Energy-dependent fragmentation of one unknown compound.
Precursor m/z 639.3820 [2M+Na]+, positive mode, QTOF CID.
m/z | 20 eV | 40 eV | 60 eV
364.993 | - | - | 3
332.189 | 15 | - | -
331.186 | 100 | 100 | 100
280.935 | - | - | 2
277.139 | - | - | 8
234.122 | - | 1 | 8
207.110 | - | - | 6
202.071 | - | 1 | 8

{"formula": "C14H24N6O2", "name": "N-{[1-(cyclopropylmethyl)-1H-1,2,3,4-tetrazol-5-yl]methyl}-2-ethyl-1,4-oxazepane-4-carboxamide", "smiles": "CCC1CN(C(=O)NCc2nnnn2CC2CC2)CCCO1"}
